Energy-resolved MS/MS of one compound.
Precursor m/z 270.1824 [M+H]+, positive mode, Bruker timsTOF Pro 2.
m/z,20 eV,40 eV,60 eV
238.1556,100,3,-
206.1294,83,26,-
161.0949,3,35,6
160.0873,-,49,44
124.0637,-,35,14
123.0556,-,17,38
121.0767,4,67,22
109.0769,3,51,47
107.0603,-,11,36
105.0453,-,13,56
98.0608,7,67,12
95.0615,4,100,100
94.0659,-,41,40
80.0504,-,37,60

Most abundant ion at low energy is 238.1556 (C12H20N3O2+); at high energy it is 95.0615 (C5H7N2+).
Major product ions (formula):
238.1556 C12H20N3O2+, 206.1294 C11H16N3O+, 160.0873 C9H10N3+, 124.0637 C6H8N2O+, 123.0556 C6H7N2O+, 121.0767 C7H9N2+, 109.0769 C6H9N2+, 107.0603 C6H7N2+
Best-fit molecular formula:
C13H23N3O3
Connectivity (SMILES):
COC(CN1CCOC(C)(c2cnn(C)c2)C1)OC
